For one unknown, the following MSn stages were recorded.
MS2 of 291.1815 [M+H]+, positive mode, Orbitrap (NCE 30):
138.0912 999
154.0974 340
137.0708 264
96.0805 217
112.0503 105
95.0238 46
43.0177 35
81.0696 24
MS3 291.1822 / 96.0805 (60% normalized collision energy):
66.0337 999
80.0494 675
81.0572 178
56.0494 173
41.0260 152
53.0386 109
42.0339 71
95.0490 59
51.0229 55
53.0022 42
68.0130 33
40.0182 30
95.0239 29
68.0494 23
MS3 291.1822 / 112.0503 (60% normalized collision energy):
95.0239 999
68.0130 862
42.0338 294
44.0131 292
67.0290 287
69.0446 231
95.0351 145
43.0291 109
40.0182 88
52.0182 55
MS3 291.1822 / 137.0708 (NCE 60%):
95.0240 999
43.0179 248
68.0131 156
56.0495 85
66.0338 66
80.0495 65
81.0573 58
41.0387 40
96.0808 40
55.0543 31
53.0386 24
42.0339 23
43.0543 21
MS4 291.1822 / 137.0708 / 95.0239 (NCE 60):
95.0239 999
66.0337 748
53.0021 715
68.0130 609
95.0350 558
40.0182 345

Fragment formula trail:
C15H23N4O2+, minus C9H13N3O2 gives C6H10N+
C15H23N4O2+, minus C11H17NO gives C4H6N3O+
C15H23N4O2+, minus C8H14N2O gives C7H9N2O+, minus C3H6 gives C4H3N2O+
Question: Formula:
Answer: C15H22N4O2
Question: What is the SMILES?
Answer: Cc1noc(C)c1C(C)(C)NC(=O)c1cnn(C(C)C)c1
